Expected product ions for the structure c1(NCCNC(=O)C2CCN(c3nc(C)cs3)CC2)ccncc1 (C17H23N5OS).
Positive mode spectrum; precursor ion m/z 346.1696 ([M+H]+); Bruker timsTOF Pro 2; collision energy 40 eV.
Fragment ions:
[93.058] 5 = C6H7N+
[94.066] 3 = C6H8N+
[95.061] 88 = C5H7N2+
[112.076] 10 = C6H10NO+
[115.033] 3 = C4H7N2S+
[120.082] 3 = C8H10N+
[121.077] 23 = C7H9N2+
[127.033] 50 = C5H7N2S+
[138.094] 47
[153.049] 11 = C7H9N2S+
[165.049] 3 = C8H9N2S+
[179.064] 3 = C9H11N2S+
[180.072] 3 = C9H12N2S+
[181.080] 50 = C9H13N2S+
[191.065] 24 = C10H11N2S+
[207.083] 8
[208.091] 22 = C10H14N3S+
[209.076] 41 = C10H13N2OS+
[252.118] 100 = C12H18N3OS+
[346.171] 31 = C17H24N5OS+
CCS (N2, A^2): 177.6
